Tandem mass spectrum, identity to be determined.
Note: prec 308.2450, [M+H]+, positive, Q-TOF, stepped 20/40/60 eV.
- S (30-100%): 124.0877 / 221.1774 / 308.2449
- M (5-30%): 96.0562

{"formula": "C16H29N5O", "smiles": "CCn1nc(C)c(CN2CCCCC2CN2CCOCC2)n1"}
